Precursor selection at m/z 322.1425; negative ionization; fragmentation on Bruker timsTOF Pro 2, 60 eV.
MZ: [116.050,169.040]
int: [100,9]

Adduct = [M-H]-
Formula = C16H17N7O
Fragments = 169.040 C10H5N2O-
Name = 1-(1-phenyl-1H-pyrazole-5-carbonyl)-3-(1H-1,2,3,4-tetrazol-5-yl)piperidine
Smiles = O=C(c1ccnn1-c1ccccc1)N1CCCC(c2nnn[nH]2)C1
